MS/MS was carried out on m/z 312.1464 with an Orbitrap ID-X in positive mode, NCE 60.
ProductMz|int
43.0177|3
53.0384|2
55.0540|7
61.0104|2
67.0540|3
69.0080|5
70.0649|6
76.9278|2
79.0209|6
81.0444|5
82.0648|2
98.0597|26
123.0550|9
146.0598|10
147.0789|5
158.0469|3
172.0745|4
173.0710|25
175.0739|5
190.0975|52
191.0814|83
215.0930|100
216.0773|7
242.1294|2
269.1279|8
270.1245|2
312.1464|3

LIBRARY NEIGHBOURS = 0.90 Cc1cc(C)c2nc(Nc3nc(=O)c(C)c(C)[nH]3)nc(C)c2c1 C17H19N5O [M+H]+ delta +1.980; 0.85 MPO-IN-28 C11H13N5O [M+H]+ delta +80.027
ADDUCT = [M+H]+
NEUTRAL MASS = 311.1382
FORMULA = C16H17N5O2
FRAGMENTS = 190.0975 C10H12N3O+; 175.0739 C9H9N3O+; 173.0710 C10H9N2O+; 147.0789 C8H9N3+; 123.0550 C6H7N2O+
CLASS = Benzodiazines
SMILES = COc1ccc2c(C)nc(Nc3nc(=O)c(C)c(C)[nH]3)nc2c1
